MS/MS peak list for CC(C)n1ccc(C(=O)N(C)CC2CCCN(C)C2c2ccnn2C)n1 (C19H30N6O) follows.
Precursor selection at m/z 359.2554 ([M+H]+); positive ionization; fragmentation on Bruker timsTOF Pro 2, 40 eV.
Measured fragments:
moz=300.218, abundance=7, assignment=C17H26N5+ / moz=192.150, abundance=10, assignment=C11H18N3+ / moz=180.114, abundance=3, assignment=C9H14N3O+ / moz=161.108, abundance=5, assignment=C10H13N2+ / moz=137.071, abundance=100, assignment=C7H9N2O+ / moz=135.092, abundance=10, assignment=C8H11N2+ / moz=110.097, abundance=24, assignment=C7H12N+ / moz=97.089, abundance=4, assignment=C6H11N+ / moz=96.081, abundance=3, assignment=C6H10N+ / moz=95.062, abundance=3, assignment=C5H7N2+ / moz=95.024, abundance=17, assignment=C4H3N2O+
CCS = 186.1
